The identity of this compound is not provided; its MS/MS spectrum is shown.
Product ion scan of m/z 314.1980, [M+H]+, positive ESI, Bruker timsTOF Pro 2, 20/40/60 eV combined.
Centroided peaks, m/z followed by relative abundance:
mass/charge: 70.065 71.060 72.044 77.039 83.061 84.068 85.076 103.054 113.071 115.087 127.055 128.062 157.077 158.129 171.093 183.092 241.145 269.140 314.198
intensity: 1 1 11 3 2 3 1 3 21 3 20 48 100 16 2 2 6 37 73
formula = C17H23N5O
smiles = CN(C)C(=O)N1CCN(Cc2cc(-c3ccccc3)[nH]n2)CC1
